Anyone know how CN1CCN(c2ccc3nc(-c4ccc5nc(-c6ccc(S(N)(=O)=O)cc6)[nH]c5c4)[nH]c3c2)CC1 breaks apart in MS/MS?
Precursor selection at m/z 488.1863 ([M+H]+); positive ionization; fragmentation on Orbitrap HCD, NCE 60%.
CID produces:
Product m/z, Abundance [%], assignment
58.0649, 100, C3H8N+
70.0649, 64, C4H8N+
72.0806, 32, C4H10N+
87.0438, 60, 
131.0601, 32, 
133.0758, 34, 
351.1491, 54, 
408.2082, 63, C25H24N6+
431.1292, 75, C22H19N6O2S+
488.1874, 57, C25H26N7O2S+
